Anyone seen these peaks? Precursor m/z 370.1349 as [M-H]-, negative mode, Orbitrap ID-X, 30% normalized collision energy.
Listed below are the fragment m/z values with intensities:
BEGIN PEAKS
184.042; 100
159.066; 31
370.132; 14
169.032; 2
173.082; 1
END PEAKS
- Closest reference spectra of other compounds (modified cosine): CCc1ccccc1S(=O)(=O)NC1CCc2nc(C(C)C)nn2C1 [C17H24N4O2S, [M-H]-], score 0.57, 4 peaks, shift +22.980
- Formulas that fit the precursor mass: C18H18F5N3 (+0.2 ppm), C16H15F2N9 (+0.9 ppm), C18H21N5O2S (+1.6 ppm), C15H19F6N3O (-2.8 ppm); 35 CHNOPSFCl formulas within 5 ppm
- So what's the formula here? C18H21N5O2S
- Output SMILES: Cc1ccc(C)c(S(=O)(=O)NCCNc2ccc(-n3cccc3)nn2)c1
